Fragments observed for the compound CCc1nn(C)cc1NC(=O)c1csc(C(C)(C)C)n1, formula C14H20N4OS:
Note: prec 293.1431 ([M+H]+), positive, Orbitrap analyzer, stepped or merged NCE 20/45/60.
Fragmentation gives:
+++ [above 30% of base peak]: 186.0582 / 293.1431 [C14H21N4OS+] / 57.0698 [C4H9+]
++ [5-30%]: 142.0682 [C7H12NS+] / 129.9957 / 86.0057 [C3H4NS+] / 152.0817 [C7H10N3O+] / 275.1328 [C14H19N4S+] / 134.0711 [C7H8N3+]
+ [below 5%]: 109.0758 [C6H9N2+] / 127.0449 [C6H9NS+] / 259.1015 [C13H15N4S+]
